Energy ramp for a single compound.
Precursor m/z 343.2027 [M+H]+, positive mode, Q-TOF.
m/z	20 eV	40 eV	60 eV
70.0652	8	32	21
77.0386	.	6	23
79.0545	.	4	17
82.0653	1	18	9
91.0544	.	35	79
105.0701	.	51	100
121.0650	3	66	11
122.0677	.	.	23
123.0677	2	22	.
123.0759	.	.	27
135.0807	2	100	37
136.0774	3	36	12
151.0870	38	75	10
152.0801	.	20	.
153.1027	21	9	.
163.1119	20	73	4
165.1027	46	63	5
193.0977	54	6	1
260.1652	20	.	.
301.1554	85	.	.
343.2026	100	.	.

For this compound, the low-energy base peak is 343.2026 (C20H27N2O3+) and the high-energy base peak is 105.0701 (C8H9+).
What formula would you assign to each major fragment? 301.1554 C17H21N2O3+, 260.1652 C16H22NO2+, 193.0977 C10H13N2O2+, 165.1027 C9H13N2O+, 163.1119 C11H15O+, 153.1027 C8H13N2O+, 151.0870 C8H11N2O+, 136.0774 C8H10NO+. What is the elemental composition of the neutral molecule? C20H26N2O3. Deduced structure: c1c(C2CCCN2C(=O)COc2cc(C)ccc2C(C)C)noc1C. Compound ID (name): 1-[2-(5-methyl-1,2-oxazol-3-yl)pyrrolidin-1-yl]-2-[5-methyl-2-(propan-2-yl)phenoxy]ethan-1-one.
